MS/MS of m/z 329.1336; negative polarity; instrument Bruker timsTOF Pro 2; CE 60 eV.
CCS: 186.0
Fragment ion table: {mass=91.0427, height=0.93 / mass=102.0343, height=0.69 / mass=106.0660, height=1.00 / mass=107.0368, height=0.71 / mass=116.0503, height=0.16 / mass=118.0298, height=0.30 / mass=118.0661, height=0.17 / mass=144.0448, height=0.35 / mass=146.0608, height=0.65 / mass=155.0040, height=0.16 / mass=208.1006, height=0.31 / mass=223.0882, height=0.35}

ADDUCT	[M-H]-
FORMULA	C18H22N2O2S
SMILES	CCS(=O)(=O)c1ccc(NC2CCN(c3ccccc3)C2)cc1
